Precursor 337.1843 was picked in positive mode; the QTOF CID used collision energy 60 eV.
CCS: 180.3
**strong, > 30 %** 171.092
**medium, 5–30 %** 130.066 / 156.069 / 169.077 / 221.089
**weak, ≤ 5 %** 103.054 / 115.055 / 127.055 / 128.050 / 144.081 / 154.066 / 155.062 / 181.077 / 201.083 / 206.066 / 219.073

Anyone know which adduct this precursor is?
[M+H]+
What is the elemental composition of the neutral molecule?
C17H22F2N4O
Identify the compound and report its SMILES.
CC(C)N(C)C(=O)NC(Cc1nccn1C(F)F)c1ccccc1
